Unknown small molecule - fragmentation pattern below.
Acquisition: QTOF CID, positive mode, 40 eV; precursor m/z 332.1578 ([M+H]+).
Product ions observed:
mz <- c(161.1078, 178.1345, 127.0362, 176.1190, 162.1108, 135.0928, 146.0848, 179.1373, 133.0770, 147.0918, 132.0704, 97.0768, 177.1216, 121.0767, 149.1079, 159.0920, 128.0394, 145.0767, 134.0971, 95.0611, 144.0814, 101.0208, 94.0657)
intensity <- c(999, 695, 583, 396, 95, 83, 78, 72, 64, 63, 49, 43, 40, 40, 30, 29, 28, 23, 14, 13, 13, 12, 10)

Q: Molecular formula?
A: C18H19F2N3O
Q: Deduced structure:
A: Fc1cc(CC(=O)N2CCC(c3nccc(C)n3)CC2)ccc1F
